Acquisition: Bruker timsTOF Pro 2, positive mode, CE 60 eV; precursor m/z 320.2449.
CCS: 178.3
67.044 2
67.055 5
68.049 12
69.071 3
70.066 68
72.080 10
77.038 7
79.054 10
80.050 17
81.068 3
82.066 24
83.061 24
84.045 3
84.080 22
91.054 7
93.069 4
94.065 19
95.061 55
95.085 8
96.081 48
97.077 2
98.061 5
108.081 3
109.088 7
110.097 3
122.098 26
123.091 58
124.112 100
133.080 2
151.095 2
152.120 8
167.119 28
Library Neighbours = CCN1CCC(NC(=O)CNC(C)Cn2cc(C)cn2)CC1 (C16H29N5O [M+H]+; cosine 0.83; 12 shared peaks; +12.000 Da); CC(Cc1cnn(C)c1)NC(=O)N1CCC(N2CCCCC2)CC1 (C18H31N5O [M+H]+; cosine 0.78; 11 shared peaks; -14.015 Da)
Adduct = [M+H]+
Neutral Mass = 319.2372
Formula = C17H29N5O
Fragments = 124.112 C8H14N+, 123.091 C7H11N2+, 96.081 C6H10N+, 95.061 C5H7N2+, 70.066 C4H8N+
Smiles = Cc1cnn(CC(C)NCC(=O)NC2CCN(C3CC3)CC2)c1
Name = N-(1-cyclopropylpiperidin-4-yl)-2-{[1-(4-methyl-1H-pyrazol-1-yl)propan-2-yl]amino}acetamide
